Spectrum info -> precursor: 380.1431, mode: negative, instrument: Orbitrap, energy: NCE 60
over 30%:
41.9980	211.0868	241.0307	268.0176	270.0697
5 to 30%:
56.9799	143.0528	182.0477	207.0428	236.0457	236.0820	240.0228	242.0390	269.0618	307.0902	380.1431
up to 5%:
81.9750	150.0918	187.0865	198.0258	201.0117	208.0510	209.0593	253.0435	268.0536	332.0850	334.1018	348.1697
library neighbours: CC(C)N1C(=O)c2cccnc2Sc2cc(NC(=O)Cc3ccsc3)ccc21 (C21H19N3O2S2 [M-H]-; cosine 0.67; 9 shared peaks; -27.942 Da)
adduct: [M-H]-
candidate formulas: C16H24ClN7S (+0.4 ppm), C15H26Cl2FN5O (+1.4 ppm), C21H23N3O2S (-1.9 ppm), C22H24NO3P (+2.6 ppm); 46 CHNOPSFCl formulas within 5 ppm
formula: C21H23N3O2S
fragments: 270.0697 C14H12N3OS-, 268.0176 C13H6N3O2S-, 41.9980 CNO-
rdbe: 12
smiles: CCN1C(=O)c2cccnc2Sc2cc(NC(=O)C3CCCCC3)ccc21
name: N-(6-ETHYL-5-OXO-5,6-DIHYDROPYRIDO[2,3-B][1,5]BENZOTHIAZEPIN-9-YL)CYCLOHEXANECARBOXAMIDE
